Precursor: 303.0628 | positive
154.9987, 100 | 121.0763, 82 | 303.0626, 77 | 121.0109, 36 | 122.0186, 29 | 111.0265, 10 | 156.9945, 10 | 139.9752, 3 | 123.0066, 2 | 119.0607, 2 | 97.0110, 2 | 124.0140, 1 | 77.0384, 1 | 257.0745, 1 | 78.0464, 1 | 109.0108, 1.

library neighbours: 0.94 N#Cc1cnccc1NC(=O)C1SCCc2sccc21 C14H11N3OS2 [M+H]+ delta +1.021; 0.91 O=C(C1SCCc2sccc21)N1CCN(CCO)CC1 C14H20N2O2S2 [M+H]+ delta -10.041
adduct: [M+H]+
formula: C15H14N2OS2
fragments: 154.9987 C7H7S2+; 121.0763 C7H9N2+; 121.0109 C7H5S+
smiles: O=C(C1SCCc2sccc21)N1CCc2cnccc21
instrument: Bruker timsTOF Pro 2
collision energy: 20/40/60 eV combined
ccs: 170.2
